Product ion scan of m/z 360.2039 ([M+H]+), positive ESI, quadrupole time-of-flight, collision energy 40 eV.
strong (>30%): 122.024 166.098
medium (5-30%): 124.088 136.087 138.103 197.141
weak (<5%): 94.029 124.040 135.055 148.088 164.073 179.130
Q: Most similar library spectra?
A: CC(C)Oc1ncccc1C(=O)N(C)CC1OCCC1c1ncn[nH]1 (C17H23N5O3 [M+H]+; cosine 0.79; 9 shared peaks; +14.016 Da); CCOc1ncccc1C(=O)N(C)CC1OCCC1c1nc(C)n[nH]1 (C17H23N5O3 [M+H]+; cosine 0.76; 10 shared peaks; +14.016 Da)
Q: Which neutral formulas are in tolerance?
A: C18H25N5O3 (+2.5 ppm), C17H30ClN3O3 (-2.6 ppm), C16H27F2N5S (+3.1 ppm), C17H29NO7 (+6.2 ppm), C16H24F3N5O (+9.3 ppm); 39 CHNOPSFCl formulas within 10 ppm
Q: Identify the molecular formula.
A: C18H25N5O3
Q: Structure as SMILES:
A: Cc1n[nH]c(C2CCOC2CN(C)C(=O)c2cccnc2OC(C)C)n1
